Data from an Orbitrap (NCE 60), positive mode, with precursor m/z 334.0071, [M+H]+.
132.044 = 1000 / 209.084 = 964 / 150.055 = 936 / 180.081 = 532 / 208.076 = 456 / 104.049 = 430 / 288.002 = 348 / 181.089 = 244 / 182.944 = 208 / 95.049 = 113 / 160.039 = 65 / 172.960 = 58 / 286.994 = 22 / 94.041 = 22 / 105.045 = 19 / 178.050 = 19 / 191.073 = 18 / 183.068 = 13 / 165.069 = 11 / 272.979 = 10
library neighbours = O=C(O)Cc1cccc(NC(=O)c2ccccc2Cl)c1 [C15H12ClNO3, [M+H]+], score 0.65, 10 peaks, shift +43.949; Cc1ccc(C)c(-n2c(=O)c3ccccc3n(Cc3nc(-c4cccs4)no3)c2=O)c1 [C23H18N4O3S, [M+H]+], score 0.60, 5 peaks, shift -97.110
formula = C15H12BrNO3
fragments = 209.084 C14H11NO+, 150.055 C8H8NO2+, 132.044 C8H6NO+
class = Benzene and substituted derivatives / Benzophenones
name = Bromfenac
smiles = c1(Br)ccc(C(=O)c2cccc(CC(=O)O)c2N)cc1
